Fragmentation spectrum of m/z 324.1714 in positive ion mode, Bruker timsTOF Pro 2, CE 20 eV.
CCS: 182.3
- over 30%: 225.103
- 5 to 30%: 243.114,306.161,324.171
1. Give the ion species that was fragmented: [M+H]+
2. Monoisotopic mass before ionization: 323.1634
3. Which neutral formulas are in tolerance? C16H22FN3O3 (-1.2 ppm), C19H21N3O2 (+2.3 ppm), C9H22FN9OS (-3.3 ppm), C12H26N3O5P (+9.6 ppm); 28 CHNOPSFCl formulas within 10 ppm
4. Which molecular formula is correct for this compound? C19H21N3O2
5. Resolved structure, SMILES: C#CCC(CO)NC(=O)c1nn(-c2ccccc2C)c2c1CCC2
6. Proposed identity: N-(1-hydroxypent-4-yn-2-yl)-1-(2-methylphenyl)-1H,4H,5H,6H-cyclopenta[c]pyrazole-3-carboxamide
